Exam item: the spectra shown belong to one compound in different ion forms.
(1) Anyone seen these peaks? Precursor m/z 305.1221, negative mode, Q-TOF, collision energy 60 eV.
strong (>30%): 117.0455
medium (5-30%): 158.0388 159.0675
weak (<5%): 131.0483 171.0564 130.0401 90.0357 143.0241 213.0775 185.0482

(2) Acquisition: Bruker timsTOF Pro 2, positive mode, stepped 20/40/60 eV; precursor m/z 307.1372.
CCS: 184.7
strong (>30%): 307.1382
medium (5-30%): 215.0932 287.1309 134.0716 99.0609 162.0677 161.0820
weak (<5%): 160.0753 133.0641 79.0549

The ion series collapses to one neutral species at 306.1294 from 305.1221 as [M-H]-; 306.1299 from 307.1372 as [M+H]+.
So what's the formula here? C15H16F2N4O. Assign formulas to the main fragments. from the [M-H]- precursor, 159.0675 C8H7N4-; 131.0483 C9H7O-. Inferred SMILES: O=C(Nc1ccc(-n2cncn2)cc1)C1CCC(F)(F)CC1. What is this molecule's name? 4,4-difluoro-N-[4-(1H-1,2,4-triazol-1-yl)phenyl]cyclohexane-1-carboxamide.
